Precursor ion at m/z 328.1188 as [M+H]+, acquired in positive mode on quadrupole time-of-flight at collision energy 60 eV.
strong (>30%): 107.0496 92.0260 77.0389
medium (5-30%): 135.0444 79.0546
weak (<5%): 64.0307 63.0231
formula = C18H17NO5
name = methyl 4-(3-methoxybenzoyl)-3,4-dihydro-2H-1,4-benzoxazine-2-carboxylate
smiles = C(=O)(OC)C1CN(C(=O)c2cccc(OC)c2)c2ccccc2O1
